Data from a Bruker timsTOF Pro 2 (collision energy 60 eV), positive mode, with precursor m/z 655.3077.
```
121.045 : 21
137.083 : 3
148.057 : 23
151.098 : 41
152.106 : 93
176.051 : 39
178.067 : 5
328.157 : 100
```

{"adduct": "[2M+H]+", "formula": "C17H18FN5O", "groups": "tertiary amine, benzene ring, aryl fluoride", "smiles": "CCc1nnc2n1CCN(Cc1coc(-c3ccc(F)cc3)n1)C2"}
